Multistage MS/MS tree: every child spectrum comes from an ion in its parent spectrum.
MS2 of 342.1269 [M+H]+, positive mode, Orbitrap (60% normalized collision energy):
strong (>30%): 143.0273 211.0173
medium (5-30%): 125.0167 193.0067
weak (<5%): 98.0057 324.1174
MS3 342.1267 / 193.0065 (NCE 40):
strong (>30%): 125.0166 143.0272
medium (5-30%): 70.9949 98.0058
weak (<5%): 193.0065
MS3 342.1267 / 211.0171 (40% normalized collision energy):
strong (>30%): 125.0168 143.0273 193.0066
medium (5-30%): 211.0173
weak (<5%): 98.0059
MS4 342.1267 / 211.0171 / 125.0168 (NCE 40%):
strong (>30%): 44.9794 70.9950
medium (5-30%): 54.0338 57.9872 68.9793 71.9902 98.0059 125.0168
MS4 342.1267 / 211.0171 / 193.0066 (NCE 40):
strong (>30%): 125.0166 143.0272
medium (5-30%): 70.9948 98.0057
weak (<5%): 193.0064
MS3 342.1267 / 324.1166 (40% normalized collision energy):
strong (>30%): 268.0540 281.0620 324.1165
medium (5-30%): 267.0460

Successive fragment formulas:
C18H20N3O2S+, minus C10H15N gives C8H5N2O2S+
C18H20N3O2S+, minus H2O gives C18H18N3OS+
{"formula": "C18H19N3O2S", "smiles": "C(=O)(Nc1ccc(CCCC)cc1)c1cnc2scc(C)n2c1=O"}
